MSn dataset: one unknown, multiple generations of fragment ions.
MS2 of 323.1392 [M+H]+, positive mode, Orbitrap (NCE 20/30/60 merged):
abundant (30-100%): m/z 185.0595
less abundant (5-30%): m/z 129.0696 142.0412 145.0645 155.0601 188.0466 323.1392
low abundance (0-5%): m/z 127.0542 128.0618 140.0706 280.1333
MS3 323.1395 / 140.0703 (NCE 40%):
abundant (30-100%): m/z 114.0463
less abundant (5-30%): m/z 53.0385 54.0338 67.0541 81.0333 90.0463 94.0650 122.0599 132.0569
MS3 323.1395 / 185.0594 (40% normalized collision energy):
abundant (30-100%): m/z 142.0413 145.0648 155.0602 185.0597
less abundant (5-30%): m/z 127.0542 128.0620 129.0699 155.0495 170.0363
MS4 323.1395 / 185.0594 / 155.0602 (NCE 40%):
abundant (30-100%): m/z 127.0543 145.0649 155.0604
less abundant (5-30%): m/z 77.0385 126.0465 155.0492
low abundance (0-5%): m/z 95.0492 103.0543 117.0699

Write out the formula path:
C19H19N2O3+, minus C7H10N2O gives C12H9O2+
formula	C19H18N2O3
smiles	COc1cc2ccccc2cc1C(=O)Nc1onc2c1CCCC2
